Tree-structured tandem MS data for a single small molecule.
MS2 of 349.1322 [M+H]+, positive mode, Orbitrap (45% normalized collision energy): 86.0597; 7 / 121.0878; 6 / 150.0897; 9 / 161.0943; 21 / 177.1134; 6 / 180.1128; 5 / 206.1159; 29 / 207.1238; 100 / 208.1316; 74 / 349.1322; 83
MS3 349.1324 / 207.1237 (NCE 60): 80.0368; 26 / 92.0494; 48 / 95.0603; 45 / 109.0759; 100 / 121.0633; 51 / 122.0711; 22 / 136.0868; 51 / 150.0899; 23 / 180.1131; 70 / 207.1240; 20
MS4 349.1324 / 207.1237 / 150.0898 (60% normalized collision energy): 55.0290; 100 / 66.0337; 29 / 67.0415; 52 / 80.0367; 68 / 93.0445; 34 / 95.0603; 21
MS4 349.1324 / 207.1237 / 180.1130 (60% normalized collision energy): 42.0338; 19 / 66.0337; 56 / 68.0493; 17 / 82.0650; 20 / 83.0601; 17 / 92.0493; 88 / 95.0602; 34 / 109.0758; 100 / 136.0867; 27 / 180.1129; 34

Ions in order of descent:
C16H21N4O3S+, minus C6H6O2S gives C10H15N4O+, minus C3H5O gives C7H10N4+
C16H21N4O3S+, minus C6H6O2S gives C10H15N4O+, minus CHN gives C9H14N3O+
Formula	C16H20N4O3S
Smiles	Cc1cc(N2CCOCC2)nc(CNS(=O)(=O)c2ccccc2)n1
